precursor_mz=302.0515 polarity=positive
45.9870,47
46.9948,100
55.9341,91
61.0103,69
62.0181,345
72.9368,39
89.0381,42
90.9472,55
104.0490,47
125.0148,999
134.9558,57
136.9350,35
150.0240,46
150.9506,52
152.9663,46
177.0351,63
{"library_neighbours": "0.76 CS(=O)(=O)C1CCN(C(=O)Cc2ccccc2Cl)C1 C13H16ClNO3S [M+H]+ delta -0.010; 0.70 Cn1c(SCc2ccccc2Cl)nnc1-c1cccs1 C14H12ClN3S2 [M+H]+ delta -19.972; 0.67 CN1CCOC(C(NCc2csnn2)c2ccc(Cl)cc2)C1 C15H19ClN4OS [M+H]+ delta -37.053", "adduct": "[M+H]+", "formula": "C15H12ClN3S", "groups": "thioether; benzene ring; aryl chloride", "smiles": "Clc1cccc(CSc2ncn(-c3ccccc3)n2)c1", "instrument": "Orbitrap ID-X", "collision_energy": "60% (normalized)"}
